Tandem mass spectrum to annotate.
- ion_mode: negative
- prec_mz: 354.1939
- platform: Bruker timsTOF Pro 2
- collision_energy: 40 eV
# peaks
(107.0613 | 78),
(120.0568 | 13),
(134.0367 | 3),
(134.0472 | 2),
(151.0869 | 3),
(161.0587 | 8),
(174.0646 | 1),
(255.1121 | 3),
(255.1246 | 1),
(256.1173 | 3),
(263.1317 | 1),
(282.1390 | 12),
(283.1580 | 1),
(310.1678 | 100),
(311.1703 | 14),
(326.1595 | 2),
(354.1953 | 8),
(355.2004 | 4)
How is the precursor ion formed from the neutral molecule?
[M-H]-
Proposed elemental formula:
C19H25N5O2
Output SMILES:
C1(n2cnc3c2CCN(C(=O)c2n[nH]c4c2CC(C)OC4C)C3)CCC1
